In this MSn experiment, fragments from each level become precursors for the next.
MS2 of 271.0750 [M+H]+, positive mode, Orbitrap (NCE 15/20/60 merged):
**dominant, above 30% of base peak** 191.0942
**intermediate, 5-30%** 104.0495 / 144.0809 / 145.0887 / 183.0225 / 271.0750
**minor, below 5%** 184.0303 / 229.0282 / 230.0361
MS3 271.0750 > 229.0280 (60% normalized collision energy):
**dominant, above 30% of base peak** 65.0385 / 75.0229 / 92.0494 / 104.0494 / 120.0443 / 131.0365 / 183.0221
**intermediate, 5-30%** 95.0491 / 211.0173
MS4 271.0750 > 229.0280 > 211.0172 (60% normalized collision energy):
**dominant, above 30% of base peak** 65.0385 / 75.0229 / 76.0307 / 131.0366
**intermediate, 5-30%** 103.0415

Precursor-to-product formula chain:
C11H15N2O4S+ -(C3H6)-> C8H9N2O4S+ -(H2O)-> C8H7N2O3S+
So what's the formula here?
C11H14N2O4S
Which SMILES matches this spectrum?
C=CCN(C)c1ccc(S(N)(=O)=O)cc1C(=O)O
